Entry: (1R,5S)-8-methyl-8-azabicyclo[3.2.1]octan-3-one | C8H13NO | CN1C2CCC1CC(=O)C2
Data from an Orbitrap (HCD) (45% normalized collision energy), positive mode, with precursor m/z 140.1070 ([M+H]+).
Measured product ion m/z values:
| m/z | rel. int. | ion |
|---|---|---|
| 98.096 | 999 | C6H12N+ |
| 140.107 | 378 | C8H14NO+ |
| 82.065 | 268 | C5H8N+ |
| 57.057 | 125 | C3H7N+ |
| 67.054 | 74 | C5H7+ |
| 42.034 | 66 | C2H4N+ |
| 69.070 | 34 | C5H9+ |
| 81.070 | 31 | C6H9+ |
| 43.018 | 31 | C2H3O+ |
| 44.049 | 30 | C2H6N+ |
| 55.054 | 30 | C4H7+ |
| 83.073 | 26 | C5H9N+ |
| 56.049 | 26 | C3H6N+ |
| 58.029 | 21 |  |
